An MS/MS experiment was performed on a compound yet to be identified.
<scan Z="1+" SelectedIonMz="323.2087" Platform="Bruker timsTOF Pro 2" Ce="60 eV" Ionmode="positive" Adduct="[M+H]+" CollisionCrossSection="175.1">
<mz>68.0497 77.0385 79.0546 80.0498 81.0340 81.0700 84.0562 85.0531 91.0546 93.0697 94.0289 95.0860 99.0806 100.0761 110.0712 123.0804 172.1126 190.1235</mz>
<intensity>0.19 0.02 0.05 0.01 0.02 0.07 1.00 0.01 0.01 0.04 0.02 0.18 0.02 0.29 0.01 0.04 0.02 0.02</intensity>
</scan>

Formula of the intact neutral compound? C16H26N4O3
Annotation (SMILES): COC1CC(c2nncn2C)N(C(=O)CC2(O)CCCCC2)C1
